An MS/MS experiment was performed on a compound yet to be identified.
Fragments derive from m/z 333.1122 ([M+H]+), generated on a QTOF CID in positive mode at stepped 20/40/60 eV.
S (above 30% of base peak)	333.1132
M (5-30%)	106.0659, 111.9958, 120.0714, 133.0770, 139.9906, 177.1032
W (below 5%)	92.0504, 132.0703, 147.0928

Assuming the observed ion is [M+H]+, M is 333.1122 - 1.0073 = 332.1049 Da.
formula_candidates=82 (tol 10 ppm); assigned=C16H17ClN4O2; error=+2.8 ppm; rdbe=10
MS2 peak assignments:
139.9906 C6H3ClNO+, loss of C10H15N3O
111.9958 C5H3ClN+, loss of C11H15N3O2
Which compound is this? 5-chloro-N-{[6-(morpholin-4-yl)pyridin-2-yl]methyl}pyridine-3-carboxamide, C16H17ClN4O2, SMILES c1ccc(N2CCOCC2)nc1CNC(=O)c1cncc(Cl)c1.
